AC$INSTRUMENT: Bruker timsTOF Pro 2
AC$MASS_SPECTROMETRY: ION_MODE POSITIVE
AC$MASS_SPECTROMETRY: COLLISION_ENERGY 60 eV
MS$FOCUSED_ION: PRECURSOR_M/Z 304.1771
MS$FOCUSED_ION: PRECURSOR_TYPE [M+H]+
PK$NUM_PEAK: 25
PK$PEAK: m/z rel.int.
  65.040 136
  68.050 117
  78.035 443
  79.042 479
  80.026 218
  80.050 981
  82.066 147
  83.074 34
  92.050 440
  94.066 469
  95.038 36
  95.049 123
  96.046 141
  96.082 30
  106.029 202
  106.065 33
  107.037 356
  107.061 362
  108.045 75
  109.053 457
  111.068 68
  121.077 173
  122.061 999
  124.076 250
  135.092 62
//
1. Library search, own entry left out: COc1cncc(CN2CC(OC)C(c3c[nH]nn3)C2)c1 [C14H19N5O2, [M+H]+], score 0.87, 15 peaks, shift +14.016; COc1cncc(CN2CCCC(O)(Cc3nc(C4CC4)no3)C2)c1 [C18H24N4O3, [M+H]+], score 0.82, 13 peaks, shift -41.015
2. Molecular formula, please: C15H21N5O2
3. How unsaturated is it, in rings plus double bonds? 8
4. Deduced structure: COc1cncc(CN2CC(OC)C(c3cn(C)nn3)C2)c1
5. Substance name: 3-methoxy-5-{[(3S,4S)-3-methoxy-4-(1-methyl-1H-1,2,3-triazol-4-yl)pyrrolidin-1-yl]methyl}pyridine
